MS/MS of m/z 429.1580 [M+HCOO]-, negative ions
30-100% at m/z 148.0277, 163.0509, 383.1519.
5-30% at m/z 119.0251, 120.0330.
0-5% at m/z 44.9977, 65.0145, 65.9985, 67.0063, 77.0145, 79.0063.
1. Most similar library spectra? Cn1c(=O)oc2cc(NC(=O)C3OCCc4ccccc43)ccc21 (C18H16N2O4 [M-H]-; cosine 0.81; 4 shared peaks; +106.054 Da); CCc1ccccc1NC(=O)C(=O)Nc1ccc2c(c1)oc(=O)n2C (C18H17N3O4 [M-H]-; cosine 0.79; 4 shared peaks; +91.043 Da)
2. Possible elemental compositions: C20H21FN4O3 (+0.1 ppm), C15H22ClFN8O (+2.3 ppm), C19H25FO7 (+3.6 ppm), C10H22F2N10O2S (-4.7 ppm); 49 CHNOPSFCl formulas within 5 ppm
3. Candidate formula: C20H21FN4O3
4. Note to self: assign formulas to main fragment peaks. 383.1519 C20H20FN4O3-; 163.0509 C8H7N2O2-; 148.0277 C7H4N2O2-; 120.0330 C6H4N2O-; 119.0251 C6H3N2O-
5. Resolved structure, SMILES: Cn1c(=O)oc2cc(NC(=O)NCC3CCN(c4ccc(F)cc4)C3)ccc21
6. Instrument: Orbitrap ID-X, MSn scans merged into one pseudo-MS2
7. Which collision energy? NCE 15/20/40/60 merged
